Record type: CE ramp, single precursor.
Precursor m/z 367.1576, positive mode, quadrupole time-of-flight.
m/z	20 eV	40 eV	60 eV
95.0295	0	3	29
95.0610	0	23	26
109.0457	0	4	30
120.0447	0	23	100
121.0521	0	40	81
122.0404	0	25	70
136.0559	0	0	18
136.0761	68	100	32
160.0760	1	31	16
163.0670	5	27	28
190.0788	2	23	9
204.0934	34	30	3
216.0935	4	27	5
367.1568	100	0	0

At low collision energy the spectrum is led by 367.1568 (C20H20FN4O2+); at high energy, 120.0447 (C7H6NO+) takes over.
Adduct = [M+H]+
Formula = C20H19FN4O2
Smiles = COc1ccccc1N1CCC(Nc2cnn(-c3ccccc3F)c2)C1=O
